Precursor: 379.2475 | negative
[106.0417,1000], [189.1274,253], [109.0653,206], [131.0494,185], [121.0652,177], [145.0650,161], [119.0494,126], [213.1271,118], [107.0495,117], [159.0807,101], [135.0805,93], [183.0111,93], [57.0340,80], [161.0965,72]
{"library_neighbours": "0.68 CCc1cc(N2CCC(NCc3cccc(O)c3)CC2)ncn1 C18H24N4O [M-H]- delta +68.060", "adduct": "[M-H]-", "candidate_formulas": "C15H33FN6O4 (+0.1 ppm), C16H37N4O4P (-1.2 ppm), C18H32N6O3 (+3.1 ppm), C16H29FN10 (-3.4 ppm), C22H36O5 (-3.9 ppm); 13 CHNOPSFCl formulas within 5 ppm", "formula": "C22H36O5", "fragments": "189.1274 C13H17O-, 131.0494 C9H7O-, 121.0652 C8H9O-, 109.0653 C7H9O-, 106.0417 C7H6O-", "class": "Fatty Acyls / Fatty acids and conjugates", "name": "Limaprost", "smiles": "C(=O)(O)C=CCCCCC1C(=O)CC(O)C1C=CC(O)CC(C)CCCC", "instrument": "Orbitrap ID-X", "collision_energy": "60% (normalized)"}
